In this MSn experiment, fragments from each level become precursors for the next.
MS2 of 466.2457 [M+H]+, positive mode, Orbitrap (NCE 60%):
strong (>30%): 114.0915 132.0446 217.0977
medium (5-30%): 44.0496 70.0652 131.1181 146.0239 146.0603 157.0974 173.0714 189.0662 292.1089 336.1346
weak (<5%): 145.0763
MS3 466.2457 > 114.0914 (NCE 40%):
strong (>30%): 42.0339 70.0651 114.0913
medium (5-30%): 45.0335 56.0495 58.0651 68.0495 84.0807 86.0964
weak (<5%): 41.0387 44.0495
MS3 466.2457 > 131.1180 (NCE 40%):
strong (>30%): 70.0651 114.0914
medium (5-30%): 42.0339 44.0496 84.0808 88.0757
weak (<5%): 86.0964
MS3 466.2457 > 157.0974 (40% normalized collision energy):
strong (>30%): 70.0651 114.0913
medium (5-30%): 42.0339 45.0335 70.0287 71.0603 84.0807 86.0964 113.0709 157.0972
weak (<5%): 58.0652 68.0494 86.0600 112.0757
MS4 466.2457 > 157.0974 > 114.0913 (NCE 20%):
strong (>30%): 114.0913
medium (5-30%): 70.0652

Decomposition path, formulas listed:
C25H32N5O4+ -(C19H20N4O3)-> C6H12NO+
C25H32N5O4+ -(C19H17N3O3)-> C6H15N2O+
C25H32N5O4+ -(C18H19N3O2)-> C7H13N2O2+ -(CHNO)-> C6H12NO+
1. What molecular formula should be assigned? C25H31N5O4
2. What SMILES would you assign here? O=C(NCCN1CCOCC1)Nc1ccc(C(=O)C=Cc2cccc(N3CCOCC3)n2)cc1
